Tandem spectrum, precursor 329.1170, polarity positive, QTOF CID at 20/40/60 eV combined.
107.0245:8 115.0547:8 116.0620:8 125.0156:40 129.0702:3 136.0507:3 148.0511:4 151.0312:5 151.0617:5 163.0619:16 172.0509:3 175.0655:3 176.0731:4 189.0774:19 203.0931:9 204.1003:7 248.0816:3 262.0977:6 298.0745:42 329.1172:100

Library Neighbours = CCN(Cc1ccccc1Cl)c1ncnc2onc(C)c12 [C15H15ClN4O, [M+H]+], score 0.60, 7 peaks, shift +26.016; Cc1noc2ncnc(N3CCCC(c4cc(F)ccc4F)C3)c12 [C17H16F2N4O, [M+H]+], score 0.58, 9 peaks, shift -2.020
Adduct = [M+H]+
Neutral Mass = 328.1091
Formula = C17H17ClN4O
Precursor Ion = C17H18ClN4O+
Fragments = 298.0745 C16H13ClN3O+; 204.1003 C10H12N4O+; 203.0931 C10H11N4O+; 189.0774 C9H9N4O+; 163.0619 C7H7N4O+; 125.0156 C7H6Cl+; 116.0620 C9H8+; 115.0547 C9H7+
Rdbe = 11
Smiles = c1cccc(CC2CCCN2c2ncnc3onc(C)c23)c1Cl
Name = 2-[(2-chlorophenyl)methyl]-1-{3-methyl-[1,2]oxazolo[5,4-d]pyrimidin-4-yl}pyrrolidine
